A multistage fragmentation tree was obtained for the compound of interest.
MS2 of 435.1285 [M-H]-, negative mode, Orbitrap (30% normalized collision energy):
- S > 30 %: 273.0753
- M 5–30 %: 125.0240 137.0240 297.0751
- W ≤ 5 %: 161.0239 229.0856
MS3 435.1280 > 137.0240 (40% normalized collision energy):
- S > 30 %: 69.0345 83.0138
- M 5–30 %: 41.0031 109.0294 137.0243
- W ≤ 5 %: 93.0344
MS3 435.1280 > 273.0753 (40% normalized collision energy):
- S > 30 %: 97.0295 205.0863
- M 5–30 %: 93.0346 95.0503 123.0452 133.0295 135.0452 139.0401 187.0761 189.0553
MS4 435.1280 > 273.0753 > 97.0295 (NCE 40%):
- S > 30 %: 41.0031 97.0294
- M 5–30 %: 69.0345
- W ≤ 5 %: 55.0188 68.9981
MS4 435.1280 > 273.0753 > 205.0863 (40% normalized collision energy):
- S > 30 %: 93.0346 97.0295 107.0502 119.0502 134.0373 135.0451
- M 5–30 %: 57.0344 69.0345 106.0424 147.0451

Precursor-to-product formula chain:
C21H23O10- -(C14H18O7)-> C7H5O3-
C21H23O10- -(C6H10O5)-> C15H13O5- -(C10H8O3)-> C5H5O2-
Composition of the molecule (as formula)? C21H24O10. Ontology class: Flavonoid glycosides. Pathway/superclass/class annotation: Shikimates and Phenylpropanoids; Flavonoids. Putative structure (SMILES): OCC1OC(Oc2cc(O)c3c(c2)OC(c2ccc(O)cc2)C(O)C3)C(O)C(O)C1O.
